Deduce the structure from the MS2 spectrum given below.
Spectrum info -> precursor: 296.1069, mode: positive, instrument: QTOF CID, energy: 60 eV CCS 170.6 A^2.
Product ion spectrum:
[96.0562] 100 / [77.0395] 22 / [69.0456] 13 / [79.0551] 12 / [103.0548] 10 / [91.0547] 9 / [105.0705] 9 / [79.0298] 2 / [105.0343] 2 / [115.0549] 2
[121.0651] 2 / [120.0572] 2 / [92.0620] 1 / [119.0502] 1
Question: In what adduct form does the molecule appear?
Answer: [M+H]+
Question: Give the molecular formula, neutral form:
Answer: C13H17N3O3S
Question: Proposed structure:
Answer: COc1c(C)cc(S(=O)(=O)Nc2ccnn2C)cc1C
